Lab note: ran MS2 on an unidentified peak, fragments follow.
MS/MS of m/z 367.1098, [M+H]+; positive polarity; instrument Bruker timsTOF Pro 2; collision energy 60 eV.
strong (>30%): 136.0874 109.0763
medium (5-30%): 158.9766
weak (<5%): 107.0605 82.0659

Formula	C17H20Cl2N4O
Name	N-[3-(2,6-dichlorophenyl)propyl]-1-methyl-1H,4H,5H,6H,7H-pyrazolo[4,3-c]pyridine-4-carboxamide
Smiles	C1Cc2c(cnn2C)C(C(=O)NCCCc2c(Cl)cccc2Cl)N1
